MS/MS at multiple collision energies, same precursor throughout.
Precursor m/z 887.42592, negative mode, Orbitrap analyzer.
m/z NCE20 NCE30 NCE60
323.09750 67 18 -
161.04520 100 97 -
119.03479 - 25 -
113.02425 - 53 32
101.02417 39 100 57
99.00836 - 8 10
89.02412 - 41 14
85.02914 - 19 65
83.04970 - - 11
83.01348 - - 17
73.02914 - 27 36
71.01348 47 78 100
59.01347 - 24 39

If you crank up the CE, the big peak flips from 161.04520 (C6H9O5-) to 71.01348 (C3H3O2-).
adduct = [M+HCOO]-
fragments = 323.09750 C12H19O10-; 161.04520 C6H9O5-; 119.03479 C4H7O4-; 113.02425 C5H5O3-; 101.02417 C4H5O3-; 89.02412 C3H5O3-; 85.02914 C4H5O2-; 83.04970 C5H7O-
formula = C42H66O17
np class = Terpenoids; Steroids; Cardenolides
smiles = COC1CC(OC2CCC3(C)C(CCC4C3CCC3(C)C(C5=CC(=O)OC5)CCC43O)C2)OC(C)C1OC1OC(COC2OC(CO)C(O)C(O)C2O)C(O)C(O)C1O
name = Echujin
